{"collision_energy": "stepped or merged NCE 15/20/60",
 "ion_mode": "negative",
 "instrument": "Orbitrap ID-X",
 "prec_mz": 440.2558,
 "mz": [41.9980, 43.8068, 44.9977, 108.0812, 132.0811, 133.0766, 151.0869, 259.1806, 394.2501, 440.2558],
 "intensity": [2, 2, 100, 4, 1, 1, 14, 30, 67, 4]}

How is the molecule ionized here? [M+HCOO]-. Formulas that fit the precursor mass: C15H35FN7O2P (+0.5 ppm), C24H33N3O2 (+0.8 ppm), C18H39Cl2N5 (-1.7 ppm), C14H34FN9OS (-3.8 ppm); 17 CHNOPSFCl formulas within 5 ppm. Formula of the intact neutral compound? C24H33N3O2. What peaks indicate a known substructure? 41.9980 = cyanate. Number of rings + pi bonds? 10. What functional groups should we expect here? amide; benzene ring; piperidine. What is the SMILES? c1(CNC(=O)CC2CCN(C(=O)c3[nH]c(C)c(C)c3C)CC2)ccc(CC)cc1.
